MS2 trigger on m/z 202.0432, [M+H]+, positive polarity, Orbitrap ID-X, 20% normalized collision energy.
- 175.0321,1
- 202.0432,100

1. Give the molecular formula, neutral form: C10H7N3S
2. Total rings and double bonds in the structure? 9
3. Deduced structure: c1ccc2[nH]c(-c3cscn3)nc2c1
4. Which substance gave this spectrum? thiabendazole
